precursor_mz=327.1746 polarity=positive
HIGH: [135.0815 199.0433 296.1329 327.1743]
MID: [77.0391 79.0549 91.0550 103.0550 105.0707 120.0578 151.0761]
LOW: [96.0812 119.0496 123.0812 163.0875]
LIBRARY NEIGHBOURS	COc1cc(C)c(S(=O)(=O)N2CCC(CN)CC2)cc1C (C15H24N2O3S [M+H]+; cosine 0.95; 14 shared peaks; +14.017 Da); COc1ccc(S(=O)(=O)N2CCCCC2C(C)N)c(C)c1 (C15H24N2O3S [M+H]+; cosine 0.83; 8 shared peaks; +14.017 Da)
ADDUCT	[M+H]+
NEUTRAL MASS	326.1664
FORMULA	C16H26N2O3S
NEUTRAL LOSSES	CH5N (methylamine) to 296.1329
SMILES	CNCC1CCN(S(=O)(=O)c2cc(C)c(OC)cc2C)CC1
INSTRUMENT	Bruker timsTOF Pro 2
COLLISION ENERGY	stepped 20/40/60 eV
CCS	179.3
